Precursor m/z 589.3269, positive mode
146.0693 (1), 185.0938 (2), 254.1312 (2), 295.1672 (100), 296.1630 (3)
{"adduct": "[2M+H]+", "formula": "C16H18N6", "fragments": "295.1672 C16H19N6+", "rdbe": "11", "smiles": "N#Cc1ccc(N2CCCC(c3nncn3C3CC3)C2)cn1", "instrument": "Bruker timsTOF Pro 2", "collision_energy": "20/40/60 eV combined", "ccs": "226.5"}
